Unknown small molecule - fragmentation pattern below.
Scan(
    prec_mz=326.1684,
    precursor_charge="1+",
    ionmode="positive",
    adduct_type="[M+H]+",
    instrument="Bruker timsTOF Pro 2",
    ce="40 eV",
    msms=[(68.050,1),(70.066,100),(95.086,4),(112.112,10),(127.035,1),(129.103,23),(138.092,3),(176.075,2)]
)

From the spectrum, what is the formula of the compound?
C16H21F2N3O2
Candidate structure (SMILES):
C(=O)(NCC(C)c1ccc(F)c(F)c1)N1CCCC1C(=O)NC
